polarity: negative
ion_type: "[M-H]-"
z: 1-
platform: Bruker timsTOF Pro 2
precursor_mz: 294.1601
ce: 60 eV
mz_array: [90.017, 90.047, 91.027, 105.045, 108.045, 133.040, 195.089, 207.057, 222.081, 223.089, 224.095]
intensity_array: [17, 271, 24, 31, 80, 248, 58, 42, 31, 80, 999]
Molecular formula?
C18H21N3O
Structure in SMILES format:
Cc1cc(NC(=O)c2cccc(CN3CCCC3)c2)ccn1
Molecule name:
N-(2-methylpyridin-4-yl)-3-[(pyrrolidin-1-yl)methyl]benzamide
